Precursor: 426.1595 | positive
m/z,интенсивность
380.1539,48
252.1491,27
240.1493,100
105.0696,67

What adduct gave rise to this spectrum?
[M+H]+
Monoisotopic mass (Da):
425.1522
Which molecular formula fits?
C21H23N5O3S
Losses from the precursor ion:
CH2O2 (formic acid (or H2O + CO)) to 380.1539
Suggested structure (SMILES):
O=C(c1cncs1)N1CCC(Cc2cn(CCc3ccccc3)nn2)(C(=O)O)CC1
Substance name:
4-{[1-(2-phenylethyl)-1H-1,2,3-triazol-4-yl]methyl}-1-(1,3-thiazole-5-carbonyl)piperidine-4-carboxylic acid
MS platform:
Orbitrap ID-X
Energy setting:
NCE 30
